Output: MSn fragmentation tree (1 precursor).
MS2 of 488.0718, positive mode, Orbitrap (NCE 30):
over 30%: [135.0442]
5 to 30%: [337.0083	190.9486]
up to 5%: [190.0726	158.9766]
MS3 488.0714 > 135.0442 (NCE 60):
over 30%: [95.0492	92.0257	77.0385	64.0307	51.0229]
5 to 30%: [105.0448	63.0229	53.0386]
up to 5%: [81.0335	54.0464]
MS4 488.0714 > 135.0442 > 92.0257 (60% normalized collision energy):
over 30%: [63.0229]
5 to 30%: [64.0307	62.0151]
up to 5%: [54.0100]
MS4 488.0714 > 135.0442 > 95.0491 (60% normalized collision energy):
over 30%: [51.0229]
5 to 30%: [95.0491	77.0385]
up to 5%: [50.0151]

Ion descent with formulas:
C22H20Cl2N5O2S+ -(C14H13Cl2N5S)-> C8H7O2+ -(C2H3O)-> C6H4O+
C22H20Cl2N5O2S+ -(C14H13Cl2N5S)-> C8H7O2+ -(C2O)-> C6H7O+
1. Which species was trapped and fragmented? [M+H]+
2. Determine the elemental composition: C22H19Cl2N5O2S
3. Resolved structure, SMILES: COc1ccc(C(=O)NCCc2nnc3ccc(SCc4ccc(Cl)cc4Cl)nn23)cc1
